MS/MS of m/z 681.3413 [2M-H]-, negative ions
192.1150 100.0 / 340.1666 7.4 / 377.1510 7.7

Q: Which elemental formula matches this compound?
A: C19H23N3O3
Q: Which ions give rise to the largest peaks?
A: 340.1666 C19H22N3O3-; 192.1150 C10H14N3O-
Q: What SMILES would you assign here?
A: O=C(NCC(C(=O)O)c1ccccc1)c1cnn(C2CCCCC2)c1
Q: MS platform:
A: Bruker timsTOF Pro 2
Q: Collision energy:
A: 40 eV
Q: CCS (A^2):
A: 254.8
